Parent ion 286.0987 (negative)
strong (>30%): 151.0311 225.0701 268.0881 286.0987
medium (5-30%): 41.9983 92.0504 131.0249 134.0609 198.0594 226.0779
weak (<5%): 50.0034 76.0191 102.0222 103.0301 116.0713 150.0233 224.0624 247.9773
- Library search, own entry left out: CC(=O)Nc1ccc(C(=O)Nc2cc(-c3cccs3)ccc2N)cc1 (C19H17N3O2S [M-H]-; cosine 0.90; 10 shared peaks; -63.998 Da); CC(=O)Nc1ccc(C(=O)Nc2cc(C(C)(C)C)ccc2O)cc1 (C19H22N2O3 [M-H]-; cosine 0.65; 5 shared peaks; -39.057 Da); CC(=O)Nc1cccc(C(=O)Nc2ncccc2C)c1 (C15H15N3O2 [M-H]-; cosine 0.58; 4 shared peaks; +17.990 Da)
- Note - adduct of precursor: [M-H]-
- Neutral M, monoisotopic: 287.1070
- Formula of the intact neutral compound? C15H14FN3O2
- Fragmentation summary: 268.0881 C15H11FN3O-; 226.0779 C13H9FN3-; 151.0311 C7H4FN2O-; 134.0609 C8H8NO-; 92.0504 C6H6N-
- Which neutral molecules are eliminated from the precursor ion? H2O (water) to 268.0881
- Hallmark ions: 41.9983 = cyanate
- Which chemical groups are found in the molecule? amide; aniline nitrogen; benzene ring; aryl fluoride
- Assigned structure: c1cc(NC(=O)c2ccc(NC(C)=O)cc2)c(N)cc1F
- Instrument: Orbitrap ID-X, MSn scans merged into one pseudo-MS2
- Which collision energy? stepped or merged NCE 20/40/45/60
